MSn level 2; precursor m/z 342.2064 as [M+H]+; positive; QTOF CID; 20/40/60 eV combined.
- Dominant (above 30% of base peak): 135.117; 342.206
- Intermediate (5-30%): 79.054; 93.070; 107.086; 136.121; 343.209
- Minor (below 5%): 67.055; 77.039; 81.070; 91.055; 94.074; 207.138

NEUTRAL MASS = 341.1991
FORMULA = C21H27NO3
FRAGMENTS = 135.117 C10H15+; 107.086 C8H11+; 93.070 C7H9+
SMILES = O=C(N1CCOC(c2cccc(O)c2)C1)C12CC3CC(CC(C3)C1)C2
